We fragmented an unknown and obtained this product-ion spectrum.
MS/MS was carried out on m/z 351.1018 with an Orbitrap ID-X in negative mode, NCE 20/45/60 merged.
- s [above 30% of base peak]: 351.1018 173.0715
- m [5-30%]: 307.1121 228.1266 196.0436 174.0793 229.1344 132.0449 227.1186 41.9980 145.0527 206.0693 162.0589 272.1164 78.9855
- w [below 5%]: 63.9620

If [M-H]- is correct, the neutral compound is 351.1018 + 1.0073 = 352.1091 Da.
Filtering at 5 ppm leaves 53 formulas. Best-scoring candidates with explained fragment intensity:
C16H20N2O5S -0.6 ppm, 100%
C11H21ClN6O3S +1.8 ppm, 100%
C10H21N6O4PS +2.3 ppm, 100%
C15H18FN4O3P -2.8 ppm, 95%
C16H18ClFN4O2 -3.3 ppm, 92%
Result: C16H20N2O5S (-0.6 ppm, RDBE 8). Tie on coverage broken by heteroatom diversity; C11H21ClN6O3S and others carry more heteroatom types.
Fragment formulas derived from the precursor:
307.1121 C15H19N2O3S-, loss of carbon dioxide (CO2)
228.1266 C14H16N2O-, loss of C2H3O4S
196.0436 C9H10NO2S-, loss of C7H9NO3
174.0793 C10H10N2O-, loss of C6H9O4S
173.0715 C10H9N2O-, loss of C6H10O4S
Each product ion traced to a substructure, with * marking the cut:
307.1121 *C1CCCN(C(=O)c2ccc3c(c2)CCN3S(C)(=O)=O)C1
228.1266 *C1CCCN(C(=O)c2ccc3c(c2)CCN3*)C1
196.0436 *c1ccc2c(c1)CCN2S(C)(=O)=O
This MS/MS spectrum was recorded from CS(=O)(=O)N1CCc2cc(C(=O)N3CCCC(C(=O)O)C3)ccc21, which has the formula C16H20N2O5S.
